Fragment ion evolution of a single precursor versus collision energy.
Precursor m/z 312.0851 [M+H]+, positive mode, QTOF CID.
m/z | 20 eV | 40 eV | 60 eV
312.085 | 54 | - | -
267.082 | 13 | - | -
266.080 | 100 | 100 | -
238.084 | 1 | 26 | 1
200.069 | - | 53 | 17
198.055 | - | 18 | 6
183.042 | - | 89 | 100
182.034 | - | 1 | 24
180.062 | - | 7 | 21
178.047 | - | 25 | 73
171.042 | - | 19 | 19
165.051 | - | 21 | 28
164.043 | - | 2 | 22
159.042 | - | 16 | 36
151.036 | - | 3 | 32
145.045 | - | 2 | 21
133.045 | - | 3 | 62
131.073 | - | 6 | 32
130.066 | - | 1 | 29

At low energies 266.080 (C14H11F3NO+) dominates the spectrum; 183.042 (C10H6F3+) does so at high energies.
Top-ranked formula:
C15H12F3NO3
Any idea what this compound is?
1-({3-[4-(trifluoromethyl)phenyl]prop-2-yn-1-yl}carbamoyl)cyclopropane-1-carboxylic acid
Report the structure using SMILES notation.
O=C(O)C1(C(=O)NCC#Cc2ccc(C(F)(F)F)cc2)CC1
